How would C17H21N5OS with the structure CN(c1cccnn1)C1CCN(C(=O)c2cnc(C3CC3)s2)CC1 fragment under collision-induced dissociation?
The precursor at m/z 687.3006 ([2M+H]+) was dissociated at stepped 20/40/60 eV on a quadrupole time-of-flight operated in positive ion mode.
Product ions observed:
[110.0713/4 <C5H8N3+>|152.0167/25 <C7H6NOS+>|193.1433/3 <C10H17N4+>|235.0888/11 <C12H15N2OS+>|344.1541/100 <C17H22N5OS+>]
